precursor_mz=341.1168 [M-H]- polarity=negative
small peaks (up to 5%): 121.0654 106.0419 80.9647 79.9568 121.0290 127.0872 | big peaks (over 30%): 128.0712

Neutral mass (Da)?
342.1249
Identify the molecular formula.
C15H22N2O5S
SMILES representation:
COc1cccc(CCNS(=O)(=O)N2CCC(C(=O)O)CC2)c1
Which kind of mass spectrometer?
Orbitrap ID-X
Collision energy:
NCE 60%
